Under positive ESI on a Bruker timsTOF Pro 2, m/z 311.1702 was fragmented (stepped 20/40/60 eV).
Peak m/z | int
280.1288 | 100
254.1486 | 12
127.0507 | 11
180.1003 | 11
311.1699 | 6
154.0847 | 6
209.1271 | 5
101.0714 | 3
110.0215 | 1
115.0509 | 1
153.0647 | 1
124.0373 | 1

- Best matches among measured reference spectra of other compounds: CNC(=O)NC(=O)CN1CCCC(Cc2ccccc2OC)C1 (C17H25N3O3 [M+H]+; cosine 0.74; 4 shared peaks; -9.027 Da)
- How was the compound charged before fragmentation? [M+H]+
- Monoisotopic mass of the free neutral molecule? 310.1617
- Which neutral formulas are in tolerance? C12H21F3N4O2 (+4.1 ppm), C15H20F2N4O (+7.8 ppm), C17H21F3N2 (-8.9 ppm), C9H22N6O6 (+9.2 ppm); 25 CHNOPSFCl formulas within 10 ppm
- What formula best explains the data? C12H21F3N4O2
- Report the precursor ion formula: C12H22F3N4O2+
- Fragment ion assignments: 280.1288 C11H17F3N3O2+, 254.1486 C10H19F3N3O+, 127.0507 C5H7N2O2+
- Moieties: amide, imide, tertiary amine, urea, piperazine, trifluoromethyl
- Suggested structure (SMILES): CNC(=O)NC(=O)CN1CCN(CC(F)(F)F)CC1(C)C
